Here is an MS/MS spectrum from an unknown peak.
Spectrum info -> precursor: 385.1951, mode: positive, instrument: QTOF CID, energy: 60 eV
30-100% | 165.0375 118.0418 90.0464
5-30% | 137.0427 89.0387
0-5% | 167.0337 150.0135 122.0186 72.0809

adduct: [M+H]+
formula: C22H28N2O2S
smiles: COc1ccc(C(CNC(=O)c2ccc(CSC)cc2)N2CCCC2)cc1
